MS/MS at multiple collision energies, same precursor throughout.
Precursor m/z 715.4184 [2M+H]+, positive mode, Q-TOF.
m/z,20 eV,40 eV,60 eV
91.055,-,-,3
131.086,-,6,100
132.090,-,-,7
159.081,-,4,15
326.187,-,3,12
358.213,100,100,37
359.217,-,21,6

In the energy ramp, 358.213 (C20H28N3O3+) starts as the base peak and 131.086 (C10H11+) ends as it.
1. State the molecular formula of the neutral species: C20H27N3O3
2. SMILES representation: COCCN1C(=O)NC2CN(C(=O)C3(c4ccccc4C)CC3)CCC21
